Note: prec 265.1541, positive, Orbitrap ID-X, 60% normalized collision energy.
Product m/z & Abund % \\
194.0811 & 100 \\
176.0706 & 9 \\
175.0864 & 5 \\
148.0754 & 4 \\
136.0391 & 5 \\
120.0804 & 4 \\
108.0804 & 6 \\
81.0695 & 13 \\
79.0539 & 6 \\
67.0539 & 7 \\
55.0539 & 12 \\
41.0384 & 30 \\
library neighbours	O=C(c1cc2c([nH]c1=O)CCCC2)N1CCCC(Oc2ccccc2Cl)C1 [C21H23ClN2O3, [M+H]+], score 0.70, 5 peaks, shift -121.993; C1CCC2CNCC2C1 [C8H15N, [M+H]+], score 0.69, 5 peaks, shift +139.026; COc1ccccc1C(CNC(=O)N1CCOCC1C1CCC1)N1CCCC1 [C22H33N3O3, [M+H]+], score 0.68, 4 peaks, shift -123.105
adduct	[M+H]+
formula	C14H20N2O3
rdbe	6
smiles	Cc1cc(=O)c(C(=O)NC(C)(C)CO)cn1C1CC1
name	1-cyclopropyl-N-(1-hydroxy-2-methylpropan-2-yl)-6-methyl-4-oxo-1,4-dihydropyridine-3-carboxamide
